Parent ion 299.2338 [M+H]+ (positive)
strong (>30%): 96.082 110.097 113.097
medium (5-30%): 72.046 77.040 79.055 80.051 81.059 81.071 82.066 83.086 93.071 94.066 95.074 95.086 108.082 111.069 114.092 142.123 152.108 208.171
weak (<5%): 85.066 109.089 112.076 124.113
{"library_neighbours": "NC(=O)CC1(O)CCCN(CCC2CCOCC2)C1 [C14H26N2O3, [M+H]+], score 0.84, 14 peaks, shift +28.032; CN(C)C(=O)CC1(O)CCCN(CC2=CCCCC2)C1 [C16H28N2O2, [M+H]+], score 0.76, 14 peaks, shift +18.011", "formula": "C16H30N2O3", "fragments": "208.171 C13H22NO+; 113.097 C7H13O+; 110.097 C7H12N+; 96.082 C6H10N+; 95.086 C7H11+; 94.066 C6H8N+; 83.086 C6H11+; 79.055 C6H7+", "smiles": "CN(C)C(=O)CC1(O)CCCN(CCC2CCOCC2)C1", "name": "2-{3-hydroxy-1-[2-(oxan-4-yl)ethyl]piperidin-3-yl}-N,N-dimethylacetamide", "instrument": "Bruker timsTOF Pro 2", "collision_energy": "60 eV", "ccs": "176.2"}
